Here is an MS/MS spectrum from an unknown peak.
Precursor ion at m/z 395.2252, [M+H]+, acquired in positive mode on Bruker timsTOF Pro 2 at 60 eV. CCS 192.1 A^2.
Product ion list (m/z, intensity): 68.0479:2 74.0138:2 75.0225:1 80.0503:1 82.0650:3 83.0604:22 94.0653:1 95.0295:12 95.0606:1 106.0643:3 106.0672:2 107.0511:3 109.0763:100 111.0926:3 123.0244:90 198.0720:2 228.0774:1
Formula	C23H27FN4O
Groups	amide, secondary amine, benzene ring, pyrazole, aryl fluoride
Smiles	Cc1c(C(C)NCc2ccc(NC(=O)c3ccc(F)cc3)cc2)cnn1C(C)C
